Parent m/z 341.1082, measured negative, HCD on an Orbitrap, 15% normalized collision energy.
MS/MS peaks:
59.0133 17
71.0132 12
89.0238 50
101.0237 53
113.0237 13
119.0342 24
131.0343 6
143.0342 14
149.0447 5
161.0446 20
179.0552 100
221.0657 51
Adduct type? [M-H]-. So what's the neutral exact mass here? 342.1162. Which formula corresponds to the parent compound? C12H22O11. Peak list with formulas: 221.0657 C8H13O7-; 179.0552 C6H11O6-; 119.0342 C4H7O4-; 101.0237 C4H5O3-; 89.0238 C3H5O3-. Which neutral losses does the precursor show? C6H10O5 (an anhydrohexose) to 179.0552. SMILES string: C1(O)C(COC2OC(CO)C(O)C(O)C2O)OC(O)(CO)C1O.
